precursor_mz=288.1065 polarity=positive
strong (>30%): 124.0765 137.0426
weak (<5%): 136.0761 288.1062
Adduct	[M+H]+
Neutral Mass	287.0980
Candidate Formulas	C16H17NO2S (+4.3 ppm), C8H13F4N5O2 (-4.6 ppm), C10H17ClF3N3O (-7.0 ppm); 31 CHNOPSFCl formulas within 10 ppm
Formula	C16H17NO2S
Precursor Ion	C16H18NO2S+
Fragments	137.0426 C8H9S+, 124.0765 C7H10NO+
Smiles	COc1cccc(NC(=O)CSc2ccc(C)cc2)c1
Instrument	Bruker timsTOF Pro 2
Collision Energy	20 eV
